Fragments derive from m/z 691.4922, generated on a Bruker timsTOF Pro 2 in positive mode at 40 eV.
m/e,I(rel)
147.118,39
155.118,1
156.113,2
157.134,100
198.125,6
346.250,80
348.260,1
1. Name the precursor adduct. [2M+H]+
2. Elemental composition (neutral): C20H31N3O2
3. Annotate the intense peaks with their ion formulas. 346.250 C20H32N3O2+, 157.134 C8H17N2O+, 147.118 C11H15+
4. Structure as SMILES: CC(=O)N1CCC(CN(C)C(=O)NCc2ccc(C(C)(C)C)cc2)C1
